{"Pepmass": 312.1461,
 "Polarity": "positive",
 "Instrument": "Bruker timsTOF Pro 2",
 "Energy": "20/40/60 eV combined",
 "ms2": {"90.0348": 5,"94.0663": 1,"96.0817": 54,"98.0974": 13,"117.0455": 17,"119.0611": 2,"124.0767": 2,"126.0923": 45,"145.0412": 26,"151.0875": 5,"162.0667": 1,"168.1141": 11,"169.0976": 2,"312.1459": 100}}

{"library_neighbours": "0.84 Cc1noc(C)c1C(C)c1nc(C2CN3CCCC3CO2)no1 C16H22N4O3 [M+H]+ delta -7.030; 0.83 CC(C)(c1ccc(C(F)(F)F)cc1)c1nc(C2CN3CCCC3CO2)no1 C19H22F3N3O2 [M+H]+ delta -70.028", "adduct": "[M+H]+", "neutral_mass": "311.1382", "candidate_formulas": "C16H17N5O2 (+1.9 ppm), C15H22ClN3O2 (-4.0 ppm), C11H17F4N5O (+6.1 ppm), C15H21NO6 (+6.2 ppm); 29 CHNOPSFCl formulas within 10 ppm", "formula": "C16H17N5O2", "fragments": "145.0412 C8H5N2O+; 126.0923 C7H12NO+; 117.0455 C7H5N2+; 98.0974 C6H12N+; 96.0817 C6H10N+", "name": "5-{3-[(3R,8aS)-hexahydro-1H-pyrrolo[2,1-c][1,4]oxazin-3-yl]-1,2,4-oxadiazol-5-yl}-1H-1,3-benzodiazole", "smiles": "c1nc2cc(-c3nc(C4CN5CCCC5CO4)no3)ccc2[nH]1"}
